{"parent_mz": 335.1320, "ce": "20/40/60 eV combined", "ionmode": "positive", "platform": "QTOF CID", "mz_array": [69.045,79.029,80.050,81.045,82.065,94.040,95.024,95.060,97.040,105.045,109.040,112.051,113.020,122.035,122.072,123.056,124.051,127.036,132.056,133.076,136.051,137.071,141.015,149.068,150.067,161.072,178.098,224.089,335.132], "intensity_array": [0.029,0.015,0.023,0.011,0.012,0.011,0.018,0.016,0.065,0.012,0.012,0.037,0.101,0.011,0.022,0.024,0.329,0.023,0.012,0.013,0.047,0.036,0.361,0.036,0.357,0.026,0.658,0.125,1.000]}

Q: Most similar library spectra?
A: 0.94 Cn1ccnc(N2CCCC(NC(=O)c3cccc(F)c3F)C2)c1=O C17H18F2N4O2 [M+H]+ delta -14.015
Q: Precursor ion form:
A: [M+H]+
Q: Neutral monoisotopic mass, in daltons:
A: 334.1241
Q: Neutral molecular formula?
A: C16H16F2N4O2
Q: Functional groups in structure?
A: amide; benzene ring; piperidine; aryl fluoride
Q: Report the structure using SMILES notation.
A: O=C(NC1CCCN(c2ncc[nH]c2=O)C1)c1cccc(F)c1F
